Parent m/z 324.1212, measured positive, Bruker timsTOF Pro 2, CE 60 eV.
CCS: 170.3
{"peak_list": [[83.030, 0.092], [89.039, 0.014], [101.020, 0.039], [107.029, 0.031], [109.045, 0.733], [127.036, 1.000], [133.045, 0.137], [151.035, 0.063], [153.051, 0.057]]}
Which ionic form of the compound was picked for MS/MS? [M+H]+. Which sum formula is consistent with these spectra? C17H16F3NO2. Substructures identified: amide, alcohol, benzene ring, aryl fluoride. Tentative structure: O=C(Cc1ccccc1F)NCC(O)Cc1ccc(F)cc1F.
